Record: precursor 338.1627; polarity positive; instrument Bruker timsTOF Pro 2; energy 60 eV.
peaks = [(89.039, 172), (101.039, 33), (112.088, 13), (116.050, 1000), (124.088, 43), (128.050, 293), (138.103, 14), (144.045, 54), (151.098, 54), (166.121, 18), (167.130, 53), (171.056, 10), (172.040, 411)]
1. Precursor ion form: [M+H]+
2. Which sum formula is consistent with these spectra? C18H19N5O2
3. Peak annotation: 172.040 C10H6NO2+, 167.130 C8H15N4+, 151.098 C7H11N4+, 144.045 C9H6NO+, 128.050 C9H6N+, 124.088 C6H10N3+, 116.050 C8H6N+
4. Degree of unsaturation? 12
5. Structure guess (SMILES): c12nnc(C(C)C)n1CCN(C(=O)c1cc3ccccc3[nH]c1=O)C2
